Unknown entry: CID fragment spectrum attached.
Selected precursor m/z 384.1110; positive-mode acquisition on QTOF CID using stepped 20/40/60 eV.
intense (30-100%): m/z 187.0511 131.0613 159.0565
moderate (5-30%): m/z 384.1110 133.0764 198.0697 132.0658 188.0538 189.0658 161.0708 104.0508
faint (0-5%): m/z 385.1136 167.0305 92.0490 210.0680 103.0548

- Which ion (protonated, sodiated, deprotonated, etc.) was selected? [M+H]+
- What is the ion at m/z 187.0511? C10H7N2O2+
- Assign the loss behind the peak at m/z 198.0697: C10H6N2O2
- From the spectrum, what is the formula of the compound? C20H18ClN3O3
- Assigned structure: O=C(Cn1c(=O)cnc2ccccc21)N1CCOC(c2ccc(Cl)cc2)C1
